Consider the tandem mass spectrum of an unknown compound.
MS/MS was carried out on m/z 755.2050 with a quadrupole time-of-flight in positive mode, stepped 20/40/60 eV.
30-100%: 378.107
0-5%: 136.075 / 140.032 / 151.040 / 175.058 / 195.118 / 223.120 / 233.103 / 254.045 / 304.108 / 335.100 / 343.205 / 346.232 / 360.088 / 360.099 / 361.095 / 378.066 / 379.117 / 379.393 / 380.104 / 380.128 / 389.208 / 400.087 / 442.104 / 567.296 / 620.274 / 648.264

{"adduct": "[2M+H]+", "formula": "C18H14F3N3O3", "name": "N-{1-[3-(trifluoromethyl)phenyl]-1H-pyrazol-4-yl}-4H,6H,7H-furo[3,4-c]pyran-1-carboxamide", "smiles": "O=C(Nc1cnn(-c2cccc(C(F)(F)F)c2)c1)c1occ2c1CCOC2"}
